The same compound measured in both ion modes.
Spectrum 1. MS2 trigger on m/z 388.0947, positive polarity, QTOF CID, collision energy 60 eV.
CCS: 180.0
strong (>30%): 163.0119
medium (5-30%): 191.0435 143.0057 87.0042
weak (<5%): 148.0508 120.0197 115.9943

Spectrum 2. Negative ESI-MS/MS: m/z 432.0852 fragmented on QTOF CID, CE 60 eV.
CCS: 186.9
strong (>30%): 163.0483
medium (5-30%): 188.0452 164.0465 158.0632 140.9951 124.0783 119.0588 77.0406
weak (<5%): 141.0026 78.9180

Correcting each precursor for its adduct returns 387.0874 from 388.0947 as [M+H]+, 387.0870 from 432.0852 as [M+HCOO]-.
Q: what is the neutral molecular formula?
C16H16F3N3O3S
Which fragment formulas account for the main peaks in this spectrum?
from the [M+HCOO]- precursor, 188.0452 C7H5F3N3-; 163.0483 C6H6F3N2-
Which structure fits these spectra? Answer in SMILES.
CCn1ncc(C(=O)N2CCS(=O)(=O)c3ccccc3C2)c1C(F)(F)F
